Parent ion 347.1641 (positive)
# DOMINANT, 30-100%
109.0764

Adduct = [M+H]+
Formula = C18H23ClN4O
Precursor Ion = C18H24ClN4O+
Fragments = 109.0764 C6H9N2+
Smiles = Cc1nn(C)cc1CN1CCN(C(=O)Cc2cccc(Cl)c2)CC1
Name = 2-(3-chlorophenyl)-1-{4-[(1,3-dimethyl-1H-pyrazol-4-yl)methyl]piperazin-1-yl}ethan-1-one
Instrument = Bruker timsTOF Pro 2
Collision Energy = stepped 20/40/60 eV
Ccs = 264.4
